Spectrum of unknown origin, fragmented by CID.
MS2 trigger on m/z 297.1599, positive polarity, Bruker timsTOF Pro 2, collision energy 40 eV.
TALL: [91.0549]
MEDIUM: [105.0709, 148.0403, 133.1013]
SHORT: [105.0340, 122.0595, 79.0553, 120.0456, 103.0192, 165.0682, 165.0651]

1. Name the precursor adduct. [M+H]+
2. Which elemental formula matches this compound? C18H20N2O2
3. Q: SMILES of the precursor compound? C(C)(C)C(NC(=O)c1ccc(C(N)=O)cc1)c1ccccc1
